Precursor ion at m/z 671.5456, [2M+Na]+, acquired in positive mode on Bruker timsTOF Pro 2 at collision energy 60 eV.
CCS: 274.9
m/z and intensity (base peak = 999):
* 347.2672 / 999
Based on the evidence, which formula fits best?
C19H36N2O2
Exercise: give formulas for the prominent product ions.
347.2672 C19H36N2NaO2+
